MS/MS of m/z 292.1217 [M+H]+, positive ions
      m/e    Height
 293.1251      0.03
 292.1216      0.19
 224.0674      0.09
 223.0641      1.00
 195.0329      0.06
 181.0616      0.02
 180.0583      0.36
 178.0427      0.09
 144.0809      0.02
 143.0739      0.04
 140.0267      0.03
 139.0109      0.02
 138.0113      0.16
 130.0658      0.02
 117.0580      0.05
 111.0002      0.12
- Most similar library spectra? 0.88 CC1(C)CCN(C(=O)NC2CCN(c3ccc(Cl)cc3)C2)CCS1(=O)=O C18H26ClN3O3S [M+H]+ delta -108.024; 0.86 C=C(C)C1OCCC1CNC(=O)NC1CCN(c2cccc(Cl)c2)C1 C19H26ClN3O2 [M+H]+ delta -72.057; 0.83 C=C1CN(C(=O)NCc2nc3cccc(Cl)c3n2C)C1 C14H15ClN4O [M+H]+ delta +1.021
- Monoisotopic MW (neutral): 291.1138
- What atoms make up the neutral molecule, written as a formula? C15H18ClN3O
- Double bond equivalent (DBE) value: 8
- Proposed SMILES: C=C1CN(C(=O)NC2CCN(c3ccc(Cl)cc3)C2)C1
- Instrument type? Bruker timsTOF Pro 2
- Which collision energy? stepped 20/40/60 eV
- CCS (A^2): 168.4
